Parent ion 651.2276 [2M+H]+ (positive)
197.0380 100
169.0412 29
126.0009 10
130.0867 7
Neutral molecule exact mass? 325.1096
Which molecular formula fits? C14H19N3O4S
Formula, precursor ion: C28H39N6O8S2+
Fragmentation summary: 197.0380 C8H9N2O2S+, 130.0867 C6H12NO2+, 126.0009 C5H4NOS+
List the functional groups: carboxylic acid, amide, piperidine
Canonical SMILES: Cc1nscc1C(=O)N(C)CC(=O)N1CCC(C(=O)O)CC1
Name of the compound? 1-{2-[N-methyl-1-(3-methyl-1,2-thiazol-4-yl)formamido]acetyl}piperidine-4-carboxylic acid
Instrument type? Bruker timsTOF Pro 2
Which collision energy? 40 eV
Collision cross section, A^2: 236.8
